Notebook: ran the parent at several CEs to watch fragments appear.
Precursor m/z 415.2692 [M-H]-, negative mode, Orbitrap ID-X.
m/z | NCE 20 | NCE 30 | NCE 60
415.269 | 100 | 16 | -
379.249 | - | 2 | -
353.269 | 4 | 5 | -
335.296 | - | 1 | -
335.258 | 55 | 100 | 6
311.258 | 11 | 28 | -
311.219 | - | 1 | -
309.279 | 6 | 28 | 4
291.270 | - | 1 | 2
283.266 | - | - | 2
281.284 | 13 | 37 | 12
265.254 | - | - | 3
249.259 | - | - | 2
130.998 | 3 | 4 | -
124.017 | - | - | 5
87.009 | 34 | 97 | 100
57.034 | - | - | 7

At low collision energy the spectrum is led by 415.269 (C22H39O7-); at high energy, 87.009 (C3H3O3-) takes over.
FRAGMENTS: 335.258 C21H35O3-; 311.258 C19H35O3-; 309.279 C20H37O2-; 281.284 C19H37O-; 87.009 C3H3O3-
FORMULA: C22H40O7
NP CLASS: Fatty acids; Fatty Acids and Conjugates
NAME: Agaric acid
SMILES: CCCCCCCCCCCCCCCCC(C(=O)O)C(O)(CC(=O)O)C(=O)O
REPORTED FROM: Ischnoderma benzoinum
